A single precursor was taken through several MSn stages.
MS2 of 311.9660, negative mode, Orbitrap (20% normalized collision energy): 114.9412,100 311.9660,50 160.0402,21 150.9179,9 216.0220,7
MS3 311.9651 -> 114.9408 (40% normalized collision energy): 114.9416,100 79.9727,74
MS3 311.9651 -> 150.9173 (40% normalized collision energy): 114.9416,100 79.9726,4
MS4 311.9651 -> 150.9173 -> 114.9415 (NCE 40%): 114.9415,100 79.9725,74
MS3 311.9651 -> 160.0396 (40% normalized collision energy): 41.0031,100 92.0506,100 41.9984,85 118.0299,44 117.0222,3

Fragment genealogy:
C13H8Cl2NO2S- -(C9H8ClNO2)-> C4ClS-
C13H8Cl2NO2S- -(C9H7NO2)-> C4HCl2S- -(ClH)-> C4ClS-
C13H8Cl2NO2S- -(C4H2Cl2S)-> C9H6NO2-
Q: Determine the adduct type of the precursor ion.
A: [M-H]-
Q: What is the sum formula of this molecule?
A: C13H9Cl2NO2S
Q: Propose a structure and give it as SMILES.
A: CC(=O)c1ccc(NC(=O)c2cc(Cl)sc2Cl)cc1
